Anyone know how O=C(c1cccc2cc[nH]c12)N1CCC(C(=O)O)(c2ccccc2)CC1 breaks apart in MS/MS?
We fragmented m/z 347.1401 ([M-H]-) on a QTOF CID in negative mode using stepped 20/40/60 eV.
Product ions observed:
mz 114.036 | abundance 2
mz 115.043 | abundance 4
mz 116.051 | abundance 20
mz 141.046 | abundance 7
mz 159.057 | abundance 12
mz 303.151 | abundance 100
